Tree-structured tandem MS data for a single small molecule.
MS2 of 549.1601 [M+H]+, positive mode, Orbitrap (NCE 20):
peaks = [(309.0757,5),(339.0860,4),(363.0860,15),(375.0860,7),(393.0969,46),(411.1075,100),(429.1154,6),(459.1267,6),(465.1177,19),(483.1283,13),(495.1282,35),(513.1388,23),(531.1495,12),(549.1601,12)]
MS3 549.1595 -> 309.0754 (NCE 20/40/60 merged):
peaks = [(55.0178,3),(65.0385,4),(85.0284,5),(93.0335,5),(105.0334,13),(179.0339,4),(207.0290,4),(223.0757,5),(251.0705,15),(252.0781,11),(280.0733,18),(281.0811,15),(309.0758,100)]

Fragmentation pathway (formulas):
C26H29O13+ -(C8H16O8)-> C18H13O5+
Write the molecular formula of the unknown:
C26H28O13
Structural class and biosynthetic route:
Shikimates and Phenylpropanoids; Flavonoids
SMILES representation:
O=c1cc(-c2ccccc2)oc2c(C3OC(CO)C(O)C(O)C3O)c(O)c(C3OCC(O)C(O)C3O)c(O)c12
What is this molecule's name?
Chrysin 6-C-arabinoside 8-C-glucoside
Reported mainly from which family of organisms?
Lamiaceae
